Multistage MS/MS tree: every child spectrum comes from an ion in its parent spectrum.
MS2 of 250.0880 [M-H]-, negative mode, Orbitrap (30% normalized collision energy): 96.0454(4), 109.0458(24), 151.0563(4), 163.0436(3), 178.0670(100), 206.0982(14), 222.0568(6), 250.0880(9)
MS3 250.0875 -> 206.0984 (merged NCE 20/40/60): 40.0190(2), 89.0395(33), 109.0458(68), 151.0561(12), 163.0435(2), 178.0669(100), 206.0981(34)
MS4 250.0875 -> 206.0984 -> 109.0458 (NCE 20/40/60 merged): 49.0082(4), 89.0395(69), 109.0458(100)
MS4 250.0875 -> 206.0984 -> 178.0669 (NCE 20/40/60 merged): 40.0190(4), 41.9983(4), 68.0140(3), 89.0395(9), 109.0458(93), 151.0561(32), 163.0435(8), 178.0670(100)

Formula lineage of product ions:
C13H13FNO3- -(CO2)-> C12H13FNO- -(C5H7NO)-> C7H6F-
C13H13FNO3- -(CO2)-> C12H13FNO- -(C2H4)-> C10H9FNO-
FORMULA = C13H14FNO3
SMILES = Cc1cc(F)cc(C(=O)NC2(C(=O)O)CCC2)c1
